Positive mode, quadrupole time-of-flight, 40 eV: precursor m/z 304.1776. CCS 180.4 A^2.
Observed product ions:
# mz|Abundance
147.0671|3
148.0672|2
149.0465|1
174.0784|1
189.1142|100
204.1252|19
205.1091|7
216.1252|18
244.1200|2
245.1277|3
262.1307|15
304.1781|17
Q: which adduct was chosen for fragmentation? [M+H]+. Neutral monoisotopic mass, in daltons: 303.1695. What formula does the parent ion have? C15H22N5O2+. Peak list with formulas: 216.1252 C11H14N5+, 204.1252 C10H14N5+, 189.1142 C10H13N4+. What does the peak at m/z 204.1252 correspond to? C10H14N5+. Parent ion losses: C4H8O2 (C4H8O2) to 216.1252. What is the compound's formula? C15H21N5O2. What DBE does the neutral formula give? 8. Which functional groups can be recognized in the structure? aniline nitrogen, pyrimidine. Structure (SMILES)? CC(C)OCc1nc(-c2cnc(C3CCCC3)nc2N)no1. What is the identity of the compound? 2-cyclopentyl-5-{5-[(propan-2-yloxy)methyl]-1,2,4-oxadiazol-3-yl}pyrimidin-4-amine.
